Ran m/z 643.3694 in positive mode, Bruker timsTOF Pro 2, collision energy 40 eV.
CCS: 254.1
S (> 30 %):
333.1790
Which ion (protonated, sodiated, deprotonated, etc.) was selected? [2M+Na]+. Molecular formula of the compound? C16H26N2O4. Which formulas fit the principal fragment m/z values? 333.1790 C16H26N2NaO4+.
